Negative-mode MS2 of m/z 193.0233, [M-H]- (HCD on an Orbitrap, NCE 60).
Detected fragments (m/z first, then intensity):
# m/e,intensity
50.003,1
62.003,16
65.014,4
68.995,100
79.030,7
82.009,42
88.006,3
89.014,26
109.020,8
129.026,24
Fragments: 129.026 C5H3F2N2-; 109.020 C5H2FN2-; 89.014 C5HN2-; 68.995 CF3-; 62.003 C4N-
Formula: C6H5F3N2O2
Groups: carboxylic acid; pyrazole; trifluoromethyl
Smiles: O=C(O)Cn1ccc(C(F)(F)F)n1
